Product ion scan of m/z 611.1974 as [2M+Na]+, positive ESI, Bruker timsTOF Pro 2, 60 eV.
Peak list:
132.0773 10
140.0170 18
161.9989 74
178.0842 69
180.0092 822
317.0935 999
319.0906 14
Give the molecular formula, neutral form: C14H18N2O3S. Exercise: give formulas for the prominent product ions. 178.0842 C8H13NNaO2+; 161.9989 C6H5NNaOS+. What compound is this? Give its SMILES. C(Cc1cscn1)C(=O)N1CC2CCCC2C1C(=O)O.
